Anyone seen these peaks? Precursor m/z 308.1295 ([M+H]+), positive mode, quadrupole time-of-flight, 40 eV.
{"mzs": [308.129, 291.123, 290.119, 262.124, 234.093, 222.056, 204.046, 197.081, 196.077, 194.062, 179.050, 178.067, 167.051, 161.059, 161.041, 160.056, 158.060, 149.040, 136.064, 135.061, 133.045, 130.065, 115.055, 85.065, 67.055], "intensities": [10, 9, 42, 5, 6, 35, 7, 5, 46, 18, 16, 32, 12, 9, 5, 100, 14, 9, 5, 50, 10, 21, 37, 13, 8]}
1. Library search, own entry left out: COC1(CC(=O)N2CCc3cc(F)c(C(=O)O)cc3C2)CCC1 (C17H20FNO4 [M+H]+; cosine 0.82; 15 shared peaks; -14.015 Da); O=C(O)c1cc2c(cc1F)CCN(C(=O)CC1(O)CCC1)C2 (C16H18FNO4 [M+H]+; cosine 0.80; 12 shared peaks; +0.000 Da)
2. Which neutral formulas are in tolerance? C16H18FNO4 (+0.8 ppm), C11H21F4NO2S (-2.2 ppm), C10H22N5O2PS (-3.1 ppm), C16H21NO3S (-6.5 ppm); 35 CHNOPSFCl formulas within 10 ppm
3. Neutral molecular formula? C16H18FNO4
4. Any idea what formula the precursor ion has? C16H19FNO4+
5. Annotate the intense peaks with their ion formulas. 290.119 C16H17FNO3+, 222.056 C11H9FNO3+, 196.077 C10H11FNO2+, 178.067 C10H9FNO+, 160.056 C10H7FN+, 135.061 C9H8F+, 130.065 C9H8N+, 115.055 C9H7+
6. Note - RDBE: 8
7. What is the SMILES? O=C(O)c1cc2c(cc1F)CCN(C(=O)C1CCOCC1)C2
